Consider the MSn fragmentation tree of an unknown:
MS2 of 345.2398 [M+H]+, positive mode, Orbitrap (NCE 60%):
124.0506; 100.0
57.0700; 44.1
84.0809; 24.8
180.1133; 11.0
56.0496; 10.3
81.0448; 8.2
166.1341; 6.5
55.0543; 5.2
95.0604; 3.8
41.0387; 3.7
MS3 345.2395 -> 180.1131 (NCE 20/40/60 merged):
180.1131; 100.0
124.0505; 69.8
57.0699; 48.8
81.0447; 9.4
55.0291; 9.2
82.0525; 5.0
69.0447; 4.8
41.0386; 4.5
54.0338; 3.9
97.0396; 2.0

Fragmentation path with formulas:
C18H29N6O+ -(C9H15N3)-> C9H14N3O+
- Chemical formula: C18H28N6O
- SMILES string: Cc1c(NC(=O)N2CCC(c3ccnn3C)CC2)cnn1CC(C)C
